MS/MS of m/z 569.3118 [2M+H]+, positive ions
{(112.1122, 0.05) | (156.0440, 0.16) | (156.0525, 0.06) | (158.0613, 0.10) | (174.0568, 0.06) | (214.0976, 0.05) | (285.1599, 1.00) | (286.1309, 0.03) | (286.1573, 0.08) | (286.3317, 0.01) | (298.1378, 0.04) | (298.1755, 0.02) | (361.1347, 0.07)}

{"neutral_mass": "284.1525", "formula": "C17H20N2O2", "fragments": "285.1599 C17H21N2O2+; 158.0613 C10H8NO+; 156.0440 C10H6NO+; 112.1122 C7H14N+", "smiles": "CC1CC(CO)CCN1C(=O)c1cccc2ncccc12", "instrument": "Bruker timsTOF Pro 2", "collision_energy": "stepped 20/40/60 eV", "ccs": "228.6"}
